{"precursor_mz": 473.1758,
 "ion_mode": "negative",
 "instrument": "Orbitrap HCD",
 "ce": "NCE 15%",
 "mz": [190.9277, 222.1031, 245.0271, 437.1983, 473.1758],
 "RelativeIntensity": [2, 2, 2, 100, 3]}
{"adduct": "[M+Cl]-", "neutral_mass": "438.2056", "formula": "C27H26N4O2", "groups": "amide, methoxy, benzene ring, indole, imidazole", "smiles": "c12ccccc1nc(C(NC(=O)Cc1cn(CCOC)c3ccccc13)c1ccccc1)[nH]2"}
